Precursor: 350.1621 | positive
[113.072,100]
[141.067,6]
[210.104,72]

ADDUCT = [M+H]+
FORMULA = C19H19N5O2
SMILES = O=C(CN1CCCNC1=O)Nc1cccc(-c2nc3ccccc3[nH]2)c1
INSTRUMENT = Bruker timsTOF Pro 2
COLLISION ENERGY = 40 eV
CCS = 181.5
